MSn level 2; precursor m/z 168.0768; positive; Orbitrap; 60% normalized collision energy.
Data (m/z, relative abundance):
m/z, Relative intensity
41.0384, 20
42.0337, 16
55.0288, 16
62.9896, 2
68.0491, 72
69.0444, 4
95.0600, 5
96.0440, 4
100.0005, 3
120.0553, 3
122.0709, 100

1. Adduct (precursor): [M+H]+
2. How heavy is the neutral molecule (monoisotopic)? 167.0695
3. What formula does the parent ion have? C7H10N3O2+
4. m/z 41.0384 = C3H5+
5. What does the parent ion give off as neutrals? CH2O2 (formic acid (or H2O + CO)) to 122.0709
6. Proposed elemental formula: C7H9N3O2
7. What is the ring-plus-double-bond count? 5
8. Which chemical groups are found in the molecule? carboxylic acid
9. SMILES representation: n1cnn2c1C(C(=O)O)CCC2
